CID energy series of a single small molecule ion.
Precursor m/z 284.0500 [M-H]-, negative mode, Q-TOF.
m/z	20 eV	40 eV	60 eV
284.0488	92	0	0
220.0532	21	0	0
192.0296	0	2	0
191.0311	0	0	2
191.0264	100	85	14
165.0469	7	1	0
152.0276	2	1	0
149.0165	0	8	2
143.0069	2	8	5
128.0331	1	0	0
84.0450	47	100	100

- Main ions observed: 220.0532 C12H11ClNO-; 84.0450 C4H6NO-
- So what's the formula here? C13H13ClFNO3
- Predicted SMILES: O=C(O)C1(C(=O)NCCc2c(F)cccc2Cl)CC1
